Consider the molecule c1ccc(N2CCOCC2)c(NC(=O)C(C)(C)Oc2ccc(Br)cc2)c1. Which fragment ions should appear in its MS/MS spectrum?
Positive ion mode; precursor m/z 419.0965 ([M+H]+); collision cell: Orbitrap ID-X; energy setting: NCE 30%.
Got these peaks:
mz	RA	Ion
177.1021	15.4	C10H13N2O+
178.1100	18.4	C10H14N2O+
205.1334	27.7	C12H17N2O+
219.1491	62.8	C13H19N2O+
230.1413	24.0	C14H18N2O+
247.1439	41.2	C14H19N2O2+
248.1516	100.0	C14H20N2O2+
419.0957	32.5	C20H24BrN2O3+
